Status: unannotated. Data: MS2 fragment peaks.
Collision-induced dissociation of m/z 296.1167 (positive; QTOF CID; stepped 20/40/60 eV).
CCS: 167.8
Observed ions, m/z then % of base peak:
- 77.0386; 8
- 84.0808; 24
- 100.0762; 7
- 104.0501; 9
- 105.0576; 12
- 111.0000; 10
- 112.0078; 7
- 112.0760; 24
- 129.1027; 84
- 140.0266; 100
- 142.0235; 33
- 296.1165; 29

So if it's [M+H]+, the molecule itself is 296.1167 - 1.0073 = 295.1094 Da.
My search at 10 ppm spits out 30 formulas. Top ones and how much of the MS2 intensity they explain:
C10H19FN3O4P -1.0 ppm, 87%
C14H18ClN3O2 +2.3 ppm, 90%
C13H18N3O3P +2.9 ppm, 90%
C14H18ClN3O2 or C13H18N3O3P? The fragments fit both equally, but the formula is C14H18ClN3O2 (+2.3 ppm, RDBE 7).
Annotated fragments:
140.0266 C7H7ClN+, loss of C7H12N2O2
129.1027 C6H13N2O+, loss of C8H6ClNO
112.0760 C6H10NO+, loss of C8H9ClN2O
105.0576 C7H7N+, loss of C7H12ClN2O2
84.0808 C5H10N+, loss of C9H9ClN2O2; tetrahydropyridinium (piperidine type)
These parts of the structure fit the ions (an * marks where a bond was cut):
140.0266 *CNc1ccc(Cl)cc1
129.1027 *N1CCCC(C(N)=O)C1
105.0576 *CNc1ccc(*)cc1
84.0808 *C1CCCN(*)C1
Everything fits 1-{2-[(4-chlorophenyl)amino]acetyl}piperidine-3-carboxamide, C14H18ClN3O2, SMILES c1cc(NCC(=O)N2CCCC(C(N)=O)C2)ccc1Cl.
